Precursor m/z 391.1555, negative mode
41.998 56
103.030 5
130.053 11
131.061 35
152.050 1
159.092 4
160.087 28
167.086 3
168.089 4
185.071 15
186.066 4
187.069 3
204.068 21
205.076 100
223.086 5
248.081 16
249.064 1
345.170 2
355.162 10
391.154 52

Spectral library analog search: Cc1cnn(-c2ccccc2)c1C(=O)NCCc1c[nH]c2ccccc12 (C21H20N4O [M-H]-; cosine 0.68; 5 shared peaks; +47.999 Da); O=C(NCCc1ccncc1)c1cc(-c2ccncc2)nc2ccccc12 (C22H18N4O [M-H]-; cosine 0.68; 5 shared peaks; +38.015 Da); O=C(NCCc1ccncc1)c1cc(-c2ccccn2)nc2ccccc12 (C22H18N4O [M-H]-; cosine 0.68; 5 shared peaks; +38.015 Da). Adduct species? [M-H]-. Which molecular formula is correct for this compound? C25H20N4O. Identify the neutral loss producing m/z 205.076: C11H10N2O. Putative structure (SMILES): O=C(NCCc1c[nH]c2ccccc12)c1cc(-c2cccnc2)nc2ccccc12. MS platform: Orbitrap ID-X, MSn scans merged into one pseudo-MS2. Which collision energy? merged NCE 20/30/40/60.
